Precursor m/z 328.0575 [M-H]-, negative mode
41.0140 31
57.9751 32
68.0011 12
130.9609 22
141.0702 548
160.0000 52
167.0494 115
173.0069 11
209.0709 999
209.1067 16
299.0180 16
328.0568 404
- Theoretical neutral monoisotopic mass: 329.0657
- Candidate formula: C16H15N3OS2
- Moieties: amide, thioether, benzene ring
- Output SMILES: c1ccc(CC(=O)Nc2nnc(SCC)s2)c2ccccc12
- MS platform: Orbitrap ID-X
- Energy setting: stepped or merged NCE 20/30/60
